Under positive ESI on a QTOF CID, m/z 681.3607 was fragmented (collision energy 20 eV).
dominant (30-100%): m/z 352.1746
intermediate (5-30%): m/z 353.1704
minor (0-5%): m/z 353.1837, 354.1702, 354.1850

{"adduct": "[2M+Na]+", "neutral_mass": "329.1852", "formula": "C17H23N5O2", "fragments": "352.1746 C17H23N5NaO2+", "rdbe": "9"}
